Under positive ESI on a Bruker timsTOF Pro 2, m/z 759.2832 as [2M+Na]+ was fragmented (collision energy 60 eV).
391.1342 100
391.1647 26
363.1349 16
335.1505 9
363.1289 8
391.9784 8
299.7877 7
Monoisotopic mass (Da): 368.1460
Anyone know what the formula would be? C17H19F3N4O2
